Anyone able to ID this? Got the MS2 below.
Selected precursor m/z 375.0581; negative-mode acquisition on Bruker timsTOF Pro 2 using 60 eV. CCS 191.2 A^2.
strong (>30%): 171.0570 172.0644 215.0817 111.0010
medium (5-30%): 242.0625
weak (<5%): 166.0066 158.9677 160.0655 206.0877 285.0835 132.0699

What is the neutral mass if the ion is [M-H]-? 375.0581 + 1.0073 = 376.0654 Da.
176 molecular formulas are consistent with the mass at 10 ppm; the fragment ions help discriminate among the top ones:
C10H17N8O2PS2 +0.1 ppm, 100%
C18H17ClN2O3S +1.4 ppm, 98%
C10H13ClN8O6 +1.9 ppm, 100%
Fragment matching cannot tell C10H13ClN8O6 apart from C18H17ClN2O3S; the correct formula is C18H17ClN2O3S (+1.4 ppm, RDBE 11).
What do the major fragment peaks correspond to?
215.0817 C12H11N2O2-, loss of C6H5ClOS
172.0644 C10H8N2O-, loss of C8H8ClO2S
171.0570 C10H7N2O-, loss of C8H9ClO2S
111.0010 C6H4Cl-, loss of C12H12N2O3S
Bond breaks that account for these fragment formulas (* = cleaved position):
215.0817 *CC(=O)Nc1ccc2c(c1)CCN2C(C)=O
172.0644 *CC(=O)Nc1ccc2c(c1)CCN2*
171.0570 *CC(=O)Nc1ccc2c(c1)CCN2*
111.0010 *c1ccc(Cl)cc1
Everything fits N-(1-acetyl-2,3-dihydro-1H-indol-5-yl)-2-(4-chlorobenzenesulfinyl)acetamide, C18H17ClN2O3S, SMILES CC(=O)N1CCc2cc(NC(=O)CS(=O)c3ccc(Cl)cc3)ccc21.
